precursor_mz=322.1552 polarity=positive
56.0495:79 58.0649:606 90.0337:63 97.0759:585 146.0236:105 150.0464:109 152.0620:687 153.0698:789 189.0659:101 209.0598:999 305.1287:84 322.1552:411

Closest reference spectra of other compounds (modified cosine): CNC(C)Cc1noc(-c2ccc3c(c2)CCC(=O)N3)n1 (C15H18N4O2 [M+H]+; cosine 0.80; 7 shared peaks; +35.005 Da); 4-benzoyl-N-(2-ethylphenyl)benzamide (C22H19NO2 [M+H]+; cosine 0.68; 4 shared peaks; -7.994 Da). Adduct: [M+H]+. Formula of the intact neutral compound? C19H19N3O2. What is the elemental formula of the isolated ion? C19H20N3O2+. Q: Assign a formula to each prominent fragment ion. 305.1287 C19H17N2O2+, 153.0698 C12H9+, 152.0620 C12H8+, 150.0464 C12H6+, 58.0649 C3H8N+. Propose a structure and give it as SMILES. CNC(C)Cc1noc(-c2oc3c(ccc4ccccc43)c2C)n1. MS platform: Orbitrap ID-X, MSn scans merged into one pseudo-MS2. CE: merged NCE 20/30/40/60.
